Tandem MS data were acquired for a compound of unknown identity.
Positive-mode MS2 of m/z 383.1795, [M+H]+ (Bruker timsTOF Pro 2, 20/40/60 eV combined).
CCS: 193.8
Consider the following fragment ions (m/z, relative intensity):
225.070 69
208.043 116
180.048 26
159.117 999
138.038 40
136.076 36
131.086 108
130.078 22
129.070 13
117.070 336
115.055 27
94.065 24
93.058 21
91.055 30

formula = C22H26N2O2S
groups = amide, thioether, benzene ring
smiles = CC(=O)Nc1ccc(SCC(=O)NC(C)c2ccc3c(c2)CCCC3)cc1
